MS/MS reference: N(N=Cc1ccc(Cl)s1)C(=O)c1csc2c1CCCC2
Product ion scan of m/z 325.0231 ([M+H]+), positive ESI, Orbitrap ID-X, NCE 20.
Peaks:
S [> 30 %]: 139.0574; 165.0367; 325.0226 | M [5–30 %]: 143.9668; 164.0527; 186.9725; 307.0124 | W [≤ 5 %]: 130.9715; 207.0585
